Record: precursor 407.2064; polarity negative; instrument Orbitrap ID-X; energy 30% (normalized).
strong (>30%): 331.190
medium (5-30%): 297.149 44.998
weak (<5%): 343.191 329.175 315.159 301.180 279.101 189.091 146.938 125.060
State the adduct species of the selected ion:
[M+HCOO]-
Formula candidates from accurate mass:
C16H30F4O4 (+0.5 ppm), C22H31FOS (+0.6 ppm), C14H27FN6O4 (+1.1 ppm), C11H28F2N6O5 (-2.0 ppm), C21H30O5 (-3.1 ppm); 17 CHNOPSFCl formulas within 5 ppm
Give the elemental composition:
C21H30O5
Which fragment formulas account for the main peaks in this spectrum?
331.190 C20H27O4-; 315.159 C19H23O4-; 297.149 C19H21O3-
From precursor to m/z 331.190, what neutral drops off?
C2H4O3
What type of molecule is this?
Lipids and lipid-like molecules > Steroids and steroid derivatives > Hydroxysteroids
Natural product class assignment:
Terpenoids; Steroids
Groups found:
ketone; alcohol; steroid-type tetracycle
Proposed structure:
CC12CCC(=O)C=C1CCC1C2C(O)CC2(C)C1CCC2(O)C(=O)CO
Record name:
hydrocortisone
